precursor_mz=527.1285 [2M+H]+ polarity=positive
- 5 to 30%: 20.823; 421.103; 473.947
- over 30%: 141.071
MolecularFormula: C13H13NO3S. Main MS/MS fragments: 141.071 C11H9+. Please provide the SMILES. O=S(=O)(CC(N)=O)Cc1cccc2ccccc12. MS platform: Bruker timsTOF Pro 2. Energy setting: 20 eV. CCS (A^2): 212.0.
